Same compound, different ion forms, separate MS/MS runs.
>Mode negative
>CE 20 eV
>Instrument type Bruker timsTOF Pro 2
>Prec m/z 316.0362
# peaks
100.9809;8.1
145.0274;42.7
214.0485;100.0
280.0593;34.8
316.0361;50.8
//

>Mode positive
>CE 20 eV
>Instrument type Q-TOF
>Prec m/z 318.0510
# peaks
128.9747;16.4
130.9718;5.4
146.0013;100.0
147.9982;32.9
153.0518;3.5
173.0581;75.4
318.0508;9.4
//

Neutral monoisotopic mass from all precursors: 317.0435 from 316.0362 as [M-H]-; 317.0437 from 318.0510 as [M+H]+.
{"formula": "C14H11ClF3NO2", "fragments": "from the [M+H]+ precursor, 173.0581 C9H8F3+; 146.0013 C5H5ClNO2+; 128.9747 C5H2ClO2+", "name": "5-chloro-N-{1-[4-(trifluoromethyl)phenyl]ethyl}furan-2-carboxamide", "smiles": "CC(NC(=O)c1ccc(Cl)o1)c1ccc(C(F)(F)F)cc1"}
